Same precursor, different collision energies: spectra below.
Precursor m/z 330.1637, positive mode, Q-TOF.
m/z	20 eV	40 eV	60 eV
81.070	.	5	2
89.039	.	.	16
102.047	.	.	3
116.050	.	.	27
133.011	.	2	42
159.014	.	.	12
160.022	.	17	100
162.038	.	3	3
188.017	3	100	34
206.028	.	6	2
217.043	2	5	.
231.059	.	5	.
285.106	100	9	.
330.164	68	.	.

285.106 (C16H17N2OS+) dominates at low energy and 160.022 (C9H6NS+) at high energy.
How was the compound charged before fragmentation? [M+H]+. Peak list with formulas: 285.106 C16H17N2OS+, 188.017 C10H6NOS+, 160.022 C9H6NS+, 159.014 C9H5NS+. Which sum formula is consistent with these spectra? C18H23N3OS. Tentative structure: c1ccccc1-c1csc(C(=O)N2CCCC(N(C)C)CC2)n1.
